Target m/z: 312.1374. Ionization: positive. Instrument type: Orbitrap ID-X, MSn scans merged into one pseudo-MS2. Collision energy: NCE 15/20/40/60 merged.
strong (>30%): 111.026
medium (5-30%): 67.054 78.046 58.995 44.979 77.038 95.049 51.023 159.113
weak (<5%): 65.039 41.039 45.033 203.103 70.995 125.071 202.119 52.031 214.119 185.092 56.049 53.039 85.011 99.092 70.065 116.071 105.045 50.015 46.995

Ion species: [M+H]+. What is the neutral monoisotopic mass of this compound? 311.1304. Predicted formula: C14H21N3O3S. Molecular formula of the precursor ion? C14H22N3O3S+. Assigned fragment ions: 159.113 C7H15N2O2+; 111.026 C6H7S+; 95.049 C6H7O+; 51.023 C4H3+; 41.039 C3H5+. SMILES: COCC(=O)N1CCN(C(=O)NCc2ccc(C)s2)CC1.
